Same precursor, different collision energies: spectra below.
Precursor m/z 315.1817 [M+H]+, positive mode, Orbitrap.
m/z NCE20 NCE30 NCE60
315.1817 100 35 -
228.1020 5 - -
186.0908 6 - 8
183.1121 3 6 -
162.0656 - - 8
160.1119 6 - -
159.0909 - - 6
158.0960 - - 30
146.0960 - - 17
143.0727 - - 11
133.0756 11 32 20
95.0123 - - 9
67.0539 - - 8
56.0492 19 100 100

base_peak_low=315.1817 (C17H23N4O2+); base_peak_high=56.0492 (C3H6N+)
Which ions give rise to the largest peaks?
158.0960 C11H12N+; 143.0727 C10H9N+; 133.0756 C8H9N2+; 56.0492 C3H6N+
Formula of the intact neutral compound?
C17H22N4O2
Putative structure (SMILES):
Cc1nc2ccccc2n1C1CN(C(=O)NCC2CCCO2)C1
